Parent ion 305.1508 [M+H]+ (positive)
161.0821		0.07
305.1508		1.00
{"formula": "C17H16N6", "fragments": "161.0821 C8H9N4+", "smiles": "N#Cc1ccccc1N1CCN(c2ncnc3[nH]ccc23)CC1", "instrument": "Orbitrap ID-X", "collision_energy": "NCE 15%"}
